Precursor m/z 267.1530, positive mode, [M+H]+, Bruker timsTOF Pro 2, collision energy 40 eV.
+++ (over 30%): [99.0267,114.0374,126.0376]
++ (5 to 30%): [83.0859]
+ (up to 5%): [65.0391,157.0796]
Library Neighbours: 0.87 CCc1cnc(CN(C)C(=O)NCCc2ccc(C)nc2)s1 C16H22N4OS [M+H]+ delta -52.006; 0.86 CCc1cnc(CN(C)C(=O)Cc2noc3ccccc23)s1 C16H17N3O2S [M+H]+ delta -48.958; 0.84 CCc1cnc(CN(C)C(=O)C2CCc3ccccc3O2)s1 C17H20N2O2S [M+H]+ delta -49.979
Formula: C14H22N2OS
Fragments: 157.0796 C7H13N2S+; 126.0376 C6H8NS+; 114.0374 C5H8NS+; 83.0859 C6H11+
Smiles: CCc1cnc(CN(C)C(=O)CC2CCCC2)s1
